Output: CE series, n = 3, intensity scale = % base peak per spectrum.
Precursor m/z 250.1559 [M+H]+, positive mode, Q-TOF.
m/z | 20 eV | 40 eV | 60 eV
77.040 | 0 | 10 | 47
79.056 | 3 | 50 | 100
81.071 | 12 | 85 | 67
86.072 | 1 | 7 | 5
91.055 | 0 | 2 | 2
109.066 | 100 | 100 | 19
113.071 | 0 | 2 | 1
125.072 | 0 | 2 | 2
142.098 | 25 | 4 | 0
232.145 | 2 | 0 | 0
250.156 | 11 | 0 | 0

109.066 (C7H9O+) is most intense at low collision energy but is overtaken by 79.056 (C6H7+) at high collision energy.
Question: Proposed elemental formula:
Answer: C13H19N3O2
Question: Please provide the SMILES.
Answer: CCc1nc(CCNC(=O)C2C3CCCC32)no1
Question: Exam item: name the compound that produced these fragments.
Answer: N-[2-(5-ethyl-1,2,4-oxadiazol-3-yl)ethyl]bicyclo[3.1.0]hexane-6-carboxamide
